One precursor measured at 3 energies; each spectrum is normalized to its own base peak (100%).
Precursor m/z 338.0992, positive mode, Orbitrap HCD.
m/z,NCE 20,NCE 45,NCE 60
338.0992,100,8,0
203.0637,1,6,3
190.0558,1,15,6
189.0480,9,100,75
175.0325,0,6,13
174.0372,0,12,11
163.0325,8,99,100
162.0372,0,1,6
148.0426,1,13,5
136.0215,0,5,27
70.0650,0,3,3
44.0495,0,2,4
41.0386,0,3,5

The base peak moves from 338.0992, C15H20N3O2S2+, at the lowest energy to 163.0325, C8H7N2S+, at the highest.
Adduct	[M+H]+
Formula	C15H19N3O2S2
Smiles	CN(CC1CN(c2nc3ccccc3s2)C1)S(=O)(=O)C1CC1
